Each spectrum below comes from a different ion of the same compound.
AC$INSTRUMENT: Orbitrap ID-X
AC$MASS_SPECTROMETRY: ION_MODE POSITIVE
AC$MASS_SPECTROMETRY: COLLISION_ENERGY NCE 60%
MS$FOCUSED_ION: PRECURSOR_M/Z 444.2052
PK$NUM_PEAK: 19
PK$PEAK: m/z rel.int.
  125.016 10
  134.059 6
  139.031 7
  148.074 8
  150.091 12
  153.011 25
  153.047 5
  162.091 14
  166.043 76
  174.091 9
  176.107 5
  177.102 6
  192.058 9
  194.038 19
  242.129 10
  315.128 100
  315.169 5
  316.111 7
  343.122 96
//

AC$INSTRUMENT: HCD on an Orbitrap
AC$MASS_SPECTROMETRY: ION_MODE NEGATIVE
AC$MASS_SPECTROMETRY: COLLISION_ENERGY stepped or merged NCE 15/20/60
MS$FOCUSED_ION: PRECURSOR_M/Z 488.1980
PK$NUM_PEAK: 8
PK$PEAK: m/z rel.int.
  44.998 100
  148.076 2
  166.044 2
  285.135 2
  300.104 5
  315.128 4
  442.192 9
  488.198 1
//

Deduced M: 443.1979 from 444.2052 as [M+H]+, 443.1998 from 488.1980 as [M+HCOO]-.
formula	C22H29N5O3S
fragments	from the [M+H]+ precursor, 343.122 C17H19N4O2S+, 194.038 C8H8N3OS+, 166.043 C7H8N3S+, 162.091 C10H12NO+, 153.011 C6H5N2OS+
name	2-({6-[4-(3-METHOXYPHENYL)PIPERAZIN-1-YL]PYRIMIDIN-4-YL}SULFANYL)-N-[(OXOLAN-2-YL)METHYL]ACETAMIDE
smiles	COc1cccc(N2CCN(c3cc(SCC(=O)NCC4CCCO4)ncn3)CC2)c1
